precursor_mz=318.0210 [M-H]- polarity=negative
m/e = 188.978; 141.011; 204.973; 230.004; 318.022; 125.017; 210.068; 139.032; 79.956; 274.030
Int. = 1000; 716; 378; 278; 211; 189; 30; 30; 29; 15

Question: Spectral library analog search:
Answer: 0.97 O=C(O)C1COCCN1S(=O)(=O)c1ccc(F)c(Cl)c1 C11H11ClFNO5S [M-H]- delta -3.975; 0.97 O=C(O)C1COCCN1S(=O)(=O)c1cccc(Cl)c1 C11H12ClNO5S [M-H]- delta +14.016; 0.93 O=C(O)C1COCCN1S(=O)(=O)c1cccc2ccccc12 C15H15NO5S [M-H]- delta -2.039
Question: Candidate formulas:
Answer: C12H14ClNO5S (+0.5 ppm), C8H14ClNO10 (-7.4 ppm), C15H6N5O2P (+7.4 ppm); 80 CHNOPSFCl formulas within 10 ppm
Question: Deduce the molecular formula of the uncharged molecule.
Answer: C12H14ClNO5S
Question: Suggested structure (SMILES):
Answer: Cc1ccc(Cl)cc1S(=O)(=O)N1CCOCC1C(=O)O
Question: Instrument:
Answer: Bruker timsTOF Pro 2
Question: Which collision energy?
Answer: 20/40/60 eV combined
Question: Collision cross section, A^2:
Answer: 165.6
